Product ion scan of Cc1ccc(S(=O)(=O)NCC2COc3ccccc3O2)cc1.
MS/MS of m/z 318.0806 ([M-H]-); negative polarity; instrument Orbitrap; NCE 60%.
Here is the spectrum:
63.9618 2 O2S-
78.9728 3 HNO2S-
79.9806 8 H2NO2S-
106.0656 57 C7H8N-
109.0289 29 C6H5O2-
170.0272 100 C7H8NO2S-
